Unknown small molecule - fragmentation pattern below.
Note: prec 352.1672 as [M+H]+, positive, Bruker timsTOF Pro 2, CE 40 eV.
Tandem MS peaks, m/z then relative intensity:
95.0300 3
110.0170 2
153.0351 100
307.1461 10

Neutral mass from [M+H]+: 352.1672 - 1.0073 = 351.1599 Da.
Mass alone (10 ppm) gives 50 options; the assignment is C17H22FN3O4, error +1.4 ppm, RDBE 8.
Going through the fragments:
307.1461 C16H20FN2O3+, loss of formamide (or NH3 + CO) (CH3NO)
153.0351 C8H6FO2+, loss of C9H17N3O2
Fragments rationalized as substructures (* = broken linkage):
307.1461 *C1(N2CCN(C(=O)c3cc(F)ccc3OC)CC2)CCOC1
153.0351 *C(=O)c1cc(F)ccc1OC
Structure: COc1ccc(F)cc1C(=O)N1CCN(C2(C(N)=O)CCOC2)CC1 (C17H22FN3O4).
A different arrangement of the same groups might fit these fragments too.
